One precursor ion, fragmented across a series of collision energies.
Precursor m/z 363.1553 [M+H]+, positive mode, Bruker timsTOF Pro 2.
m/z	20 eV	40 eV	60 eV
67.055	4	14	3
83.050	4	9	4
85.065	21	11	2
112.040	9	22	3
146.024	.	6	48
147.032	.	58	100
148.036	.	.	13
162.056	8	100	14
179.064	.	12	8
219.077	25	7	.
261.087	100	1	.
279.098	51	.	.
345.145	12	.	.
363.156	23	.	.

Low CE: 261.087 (C13H13N2O4+) most intense. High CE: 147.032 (C8H5NO2+) most intense.
1. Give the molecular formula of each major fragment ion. 345.145 C18H21N2O5+, 279.098 C13H15N2O5+, 261.087 C13H13N2O4+, 219.077 C11H11N2O3+, 162.056 C9H8NO2+, 147.032 C8H5NO2+, 146.024 C8H4NO2+, 112.040 C5H6NO2+
2. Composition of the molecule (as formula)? C18H22N2O6
3. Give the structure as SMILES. COc1cc(C#N)ccc1OCC(=O)N(CCC(=O)O)C1CCOCC1
